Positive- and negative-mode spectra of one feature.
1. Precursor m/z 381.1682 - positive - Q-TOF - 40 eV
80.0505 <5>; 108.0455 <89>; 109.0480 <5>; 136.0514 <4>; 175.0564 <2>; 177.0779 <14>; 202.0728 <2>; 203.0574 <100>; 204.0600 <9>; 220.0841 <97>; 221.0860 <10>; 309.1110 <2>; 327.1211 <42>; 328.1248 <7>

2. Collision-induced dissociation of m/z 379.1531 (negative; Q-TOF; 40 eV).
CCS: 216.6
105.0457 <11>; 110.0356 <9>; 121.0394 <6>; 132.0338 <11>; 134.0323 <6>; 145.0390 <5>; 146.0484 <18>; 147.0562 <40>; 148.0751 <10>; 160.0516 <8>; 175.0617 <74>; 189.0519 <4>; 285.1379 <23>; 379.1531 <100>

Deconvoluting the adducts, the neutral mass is 380.1609 from 381.1682 as [M+H]+, 380.1604 from 379.1531 as [M-H]-.
1. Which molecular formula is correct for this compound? C19H20N6O3
2. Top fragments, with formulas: from the [M+H]+ precursor, 327.1211 C15H15N6O3+, 220.0841 C9H10N5O2+, 203.0574 C9H7N4O2+, 177.0779 C8H9N4O+, 108.0455 C6H6NO+
3. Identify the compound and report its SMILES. Cc1c(C(=O)NCc2ccc(OCC3CC3)nc2)cnn1-c1ccc(=O)[nH]n1
